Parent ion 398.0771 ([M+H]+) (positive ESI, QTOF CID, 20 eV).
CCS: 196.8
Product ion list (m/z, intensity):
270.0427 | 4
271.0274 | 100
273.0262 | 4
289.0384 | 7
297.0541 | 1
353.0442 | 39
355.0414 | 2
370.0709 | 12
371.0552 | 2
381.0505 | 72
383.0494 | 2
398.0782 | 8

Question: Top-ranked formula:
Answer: C17H12ClN7O3
Question: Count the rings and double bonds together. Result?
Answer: 15
Question: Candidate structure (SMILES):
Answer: NC(=O)c1[nH]nnc1NC(=O)c1cc(-c2ccco2)n(-c2cccc(Cl)c2)n1
